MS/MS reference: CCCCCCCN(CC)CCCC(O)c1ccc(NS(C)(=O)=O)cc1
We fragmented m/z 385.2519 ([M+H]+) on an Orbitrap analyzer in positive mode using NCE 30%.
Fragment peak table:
367.2408 / 1000 "C20H35N2O2S+"
144.0801 / 680 "C10H10N+"
224.0734 / 279 "C11H14NO2S+"
154.1582 / 122 "C10H20N+"
156.1741 / 85 "C10H22N+"
